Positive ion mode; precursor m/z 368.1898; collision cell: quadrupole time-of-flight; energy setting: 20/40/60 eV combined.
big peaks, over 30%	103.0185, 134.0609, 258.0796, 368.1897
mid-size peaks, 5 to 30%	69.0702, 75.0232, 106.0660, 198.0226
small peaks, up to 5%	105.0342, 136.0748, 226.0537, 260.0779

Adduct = [M+H]+
Formula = C19H29NO4S
Smiles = COCCS(=O)(=O)c1ccc(C(=O)N(C)C2CCC(C)(C)CC2)cc1
